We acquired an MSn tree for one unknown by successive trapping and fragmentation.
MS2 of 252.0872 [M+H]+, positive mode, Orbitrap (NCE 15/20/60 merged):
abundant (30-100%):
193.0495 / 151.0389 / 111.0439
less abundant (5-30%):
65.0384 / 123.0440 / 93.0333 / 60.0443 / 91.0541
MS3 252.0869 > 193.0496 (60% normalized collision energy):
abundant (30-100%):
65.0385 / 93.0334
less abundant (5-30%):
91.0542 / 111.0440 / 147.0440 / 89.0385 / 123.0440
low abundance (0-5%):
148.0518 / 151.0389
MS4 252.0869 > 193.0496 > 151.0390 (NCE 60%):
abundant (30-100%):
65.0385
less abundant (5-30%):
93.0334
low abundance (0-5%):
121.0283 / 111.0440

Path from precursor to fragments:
C12H14NO5+ -(C2H5NO)-> C10H9O4+ -(C2H2O)-> C8H7O3+
formula	C12H13NO5
smiles	CC(=O)NC(CC(=O)O)c1ccc2c(c1)OCO2
